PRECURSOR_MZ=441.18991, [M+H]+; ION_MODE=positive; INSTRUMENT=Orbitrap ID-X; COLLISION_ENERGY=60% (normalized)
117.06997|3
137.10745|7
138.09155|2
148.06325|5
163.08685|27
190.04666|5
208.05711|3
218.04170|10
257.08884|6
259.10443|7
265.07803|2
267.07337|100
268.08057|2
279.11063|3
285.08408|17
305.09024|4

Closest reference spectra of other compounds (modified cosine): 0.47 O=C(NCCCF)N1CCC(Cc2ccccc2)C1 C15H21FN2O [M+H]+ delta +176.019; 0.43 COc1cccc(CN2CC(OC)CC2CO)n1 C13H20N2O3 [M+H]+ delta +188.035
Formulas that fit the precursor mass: C11H31ClFN8O5P (-0.3 ppm), C24H23F3N4O (+0.5 ppm), C12H31Cl2FN8O4 (-0.7 ppm); 95 CHNOPSFCl formulas within 5 ppm
What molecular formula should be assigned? C24H23F3N4O
Product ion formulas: 285.08408 C16H11F2N2O+, 267.07337 C16H9F2N2+, 259.10443 C15H13F2N2+, 257.08884 C15H11F2N2+, 218.04170 C12H6F2NO+, 190.04666 C11H6F2N+, 163.08685 C9H11N2O+, 137.10745 C8H13N2+
SMILES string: CC(C)c1ccc(NC(=O)c2c(-c3cc(F)ccc3F)ccnc2N2CCC(F)C2)cn1
Library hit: Nav1.1 activator 1
